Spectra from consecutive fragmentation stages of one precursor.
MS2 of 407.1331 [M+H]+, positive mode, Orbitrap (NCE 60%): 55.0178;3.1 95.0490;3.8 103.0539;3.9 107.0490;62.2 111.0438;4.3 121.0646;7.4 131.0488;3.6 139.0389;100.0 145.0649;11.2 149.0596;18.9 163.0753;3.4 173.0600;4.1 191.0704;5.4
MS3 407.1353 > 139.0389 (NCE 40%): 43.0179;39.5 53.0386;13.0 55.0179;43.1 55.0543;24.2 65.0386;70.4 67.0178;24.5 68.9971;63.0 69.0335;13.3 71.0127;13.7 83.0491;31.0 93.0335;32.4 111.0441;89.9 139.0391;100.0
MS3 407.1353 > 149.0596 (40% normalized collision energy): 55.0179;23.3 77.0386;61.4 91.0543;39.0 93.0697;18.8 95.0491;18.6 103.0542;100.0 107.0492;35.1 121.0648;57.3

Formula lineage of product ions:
C20H23O9+ -(C13H16O6)-> C7H7O3+
C20H23O9+ -(C11H14O7)-> C9H9O2+
{"formula": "C20H22O9", "class": "Flavonoid glycosides", "smiles": "OCC1OC(Oc2cc(O)c3c(c2)OC(c2ccc(O)cc2)C(O)C3)C(O)C1O"}
